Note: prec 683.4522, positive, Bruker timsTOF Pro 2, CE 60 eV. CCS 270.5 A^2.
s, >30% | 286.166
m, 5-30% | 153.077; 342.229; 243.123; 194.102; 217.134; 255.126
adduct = [2M+H]+
formula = C19H27N5O
fragments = 342.229 C19H28N5O+, 286.166 C15H20N5O+, 243.123 C13H15N4O+, 194.102 C8H12N5O+, 153.077 C6H9N4O+
smiles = CN1CCN(C(=O)c2ncn(C(C)(C)C)n2)CC1Cc1ccccc1
